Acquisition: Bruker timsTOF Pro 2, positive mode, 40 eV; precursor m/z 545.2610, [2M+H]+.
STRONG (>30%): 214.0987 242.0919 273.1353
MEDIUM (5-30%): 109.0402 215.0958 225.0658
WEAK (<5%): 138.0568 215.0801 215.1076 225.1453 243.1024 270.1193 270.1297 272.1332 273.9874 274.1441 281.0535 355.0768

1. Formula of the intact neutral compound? C14H16N4O2
2. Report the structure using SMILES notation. CNC(=O)Cc1ccc(NC(=O)c2cnn(C)c2)cc1
3. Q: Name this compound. 1-methyl-N-{4-[(methylcarbamoyl)methyl]phenyl}-1H-pyrazole-4-carboxamide
